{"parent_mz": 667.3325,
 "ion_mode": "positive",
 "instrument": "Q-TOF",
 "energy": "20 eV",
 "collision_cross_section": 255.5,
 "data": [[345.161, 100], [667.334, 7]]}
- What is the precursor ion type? [2M+Na]+
- Based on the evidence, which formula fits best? C17H26N2O2S
- How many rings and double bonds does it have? 6
